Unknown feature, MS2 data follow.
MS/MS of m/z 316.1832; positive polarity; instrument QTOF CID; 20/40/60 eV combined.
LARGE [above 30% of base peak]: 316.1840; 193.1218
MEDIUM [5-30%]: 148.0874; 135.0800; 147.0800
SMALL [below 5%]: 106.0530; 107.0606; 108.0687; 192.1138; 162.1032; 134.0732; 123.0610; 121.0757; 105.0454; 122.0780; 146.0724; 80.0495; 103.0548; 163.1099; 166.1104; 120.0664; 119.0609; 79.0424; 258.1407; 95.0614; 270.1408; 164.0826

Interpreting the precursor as [M+H]+ gives M = 316.1832 - 1.0073, i.e. 315.1759 Da.
22 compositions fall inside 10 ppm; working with C18H22FN3O (+3.9 ppm; RDBE 9).
Product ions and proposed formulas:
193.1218 C10H15N3O+, loss of C8H8F
148.0874 C8H10N3+, loss of C10H13FO
108.0687 C6H8N2+, loss of C12H15FNO
107.0606 C6H7N2+, loss of C12H16FNO
106.0530 C6H6N2+, loss of C12H17FNO
Bond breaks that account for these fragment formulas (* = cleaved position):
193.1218 *Nc1ccc(N2CCOCC2)nc1C
108.0687 *Nc1ccc(*)nc1C
107.0606 *Nc1ccc(*)nc1C
106.0530 *Nc1ccc(*)nc1C
Our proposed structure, Cc1nc(N2CCOCC2)ccc1NC(C)c1ccccc1F, matches the formula C18H22FN3O.
